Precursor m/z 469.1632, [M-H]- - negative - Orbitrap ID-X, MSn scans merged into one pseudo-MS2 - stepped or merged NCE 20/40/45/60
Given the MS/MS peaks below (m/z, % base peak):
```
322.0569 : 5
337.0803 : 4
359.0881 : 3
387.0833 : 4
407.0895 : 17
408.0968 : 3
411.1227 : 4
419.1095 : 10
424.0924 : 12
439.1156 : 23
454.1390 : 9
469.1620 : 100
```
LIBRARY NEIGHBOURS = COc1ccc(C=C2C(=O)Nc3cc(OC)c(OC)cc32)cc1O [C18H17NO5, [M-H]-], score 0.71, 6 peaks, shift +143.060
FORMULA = C22H23FN6O5
FRAGMENTS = 454.1390 C21H19FN6O5-; 439.1156 C20H16FN6O5-; 419.1095 C20H15N6O5-
CLASS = Benzene and substituted derivatives / Aniline and substituted anilines
GROUPS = lactam, methoxy, aniline nitrogen, benzene ring, pyridine, pyrimidine, aryl fluoride
SMILES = COc1cc(Nc2ncc(F)c(Nc3ccc4c(n3)NC(=O)C(C)(C)O4)n2)cc(OC)c1OC
